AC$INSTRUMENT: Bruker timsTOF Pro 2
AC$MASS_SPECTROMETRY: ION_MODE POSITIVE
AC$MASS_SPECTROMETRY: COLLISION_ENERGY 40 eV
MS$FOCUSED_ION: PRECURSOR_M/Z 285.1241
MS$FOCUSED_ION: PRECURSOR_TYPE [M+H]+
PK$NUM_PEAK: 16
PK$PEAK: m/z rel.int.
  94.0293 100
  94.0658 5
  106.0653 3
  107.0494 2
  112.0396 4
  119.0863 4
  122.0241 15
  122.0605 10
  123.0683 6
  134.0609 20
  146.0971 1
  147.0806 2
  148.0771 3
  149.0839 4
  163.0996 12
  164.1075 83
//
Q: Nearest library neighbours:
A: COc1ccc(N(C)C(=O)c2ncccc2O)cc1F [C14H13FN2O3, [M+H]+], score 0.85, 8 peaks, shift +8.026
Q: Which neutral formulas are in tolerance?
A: C9H22ClN4O2P (-0.2 ppm), C16H16N2O3 (+2.6 ppm), C11H22F2N2S2 (-8.5 ppm); 31 CHNOPSFCl formulas within 10 ppm
Q: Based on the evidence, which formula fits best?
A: C16H16N2O3
Q: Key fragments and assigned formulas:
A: 164.1075 C10H14NO+; 163.0996 C10H13NO+; 134.0609 C8H8NO+; 122.0241 C6H4NO2+; 94.0293 C5H4NO+
Q: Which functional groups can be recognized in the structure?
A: amide, benzene ring, pyridine
Q: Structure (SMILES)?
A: Cc1ccc2c(c1)OC(C)CN2C(=O)c1ncccc1O
